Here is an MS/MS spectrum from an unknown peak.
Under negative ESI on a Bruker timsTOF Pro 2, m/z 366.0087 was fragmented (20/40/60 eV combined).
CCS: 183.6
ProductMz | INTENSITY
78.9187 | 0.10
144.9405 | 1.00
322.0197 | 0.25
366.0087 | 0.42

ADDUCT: [M-H]-
FORMULA: C14H14BrN3O4
SMILES: O=C(O)C1CCCN1C(=O)c1ccc(Cn2cc(Br)cn2)o1
